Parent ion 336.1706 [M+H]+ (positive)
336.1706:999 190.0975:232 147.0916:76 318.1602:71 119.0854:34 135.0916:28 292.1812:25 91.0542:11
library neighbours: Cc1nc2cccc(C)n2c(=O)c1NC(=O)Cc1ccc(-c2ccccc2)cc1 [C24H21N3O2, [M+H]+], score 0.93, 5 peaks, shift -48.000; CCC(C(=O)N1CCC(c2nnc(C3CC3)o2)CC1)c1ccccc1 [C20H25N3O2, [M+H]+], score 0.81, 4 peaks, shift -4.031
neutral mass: 335.1634
formula: C20H21N3O2
smiles: CCC(C(=O)Nc1c(C)nc2ccc(C)cn2c1=O)c1ccccc1
instrument: Orbitrap ID-X
collision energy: NCE 20%
